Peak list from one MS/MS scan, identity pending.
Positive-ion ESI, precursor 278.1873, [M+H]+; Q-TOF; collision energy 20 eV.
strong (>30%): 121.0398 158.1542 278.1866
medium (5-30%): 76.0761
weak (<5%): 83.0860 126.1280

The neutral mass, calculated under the [M+H]+ assumption, is 278.1873 - 1.0073 = 277.1800 Da.
Taking C15H23N3O2 from the 9 candidates at 10 ppm (+3.6 ppm error, RDBE 6).
Peak-by-peak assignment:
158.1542 C9H20NO+, loss of C6H4N2O
121.0398 C6H5N2O+, loss of C9H19NO
76.0761 C3H10NO+, loss of C12H14N2O
Structure: COCCN(C(=O)Nc1cccnc1)C1CCCC1C (C15H23N3O2).
